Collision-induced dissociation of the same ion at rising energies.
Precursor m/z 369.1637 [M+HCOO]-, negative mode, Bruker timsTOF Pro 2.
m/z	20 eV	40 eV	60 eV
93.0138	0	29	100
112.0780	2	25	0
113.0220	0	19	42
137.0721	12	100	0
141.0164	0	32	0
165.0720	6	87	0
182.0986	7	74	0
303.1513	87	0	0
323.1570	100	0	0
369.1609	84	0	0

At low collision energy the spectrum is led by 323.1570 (C17H21F2N2O2-); at high energy, 93.0138 (C6H2F-) takes over.
Formula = C17H22F2N2O2
Smiles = CCCC(NC(=O)NC1C=CC(CO)C1)c1ccc(F)cc1F
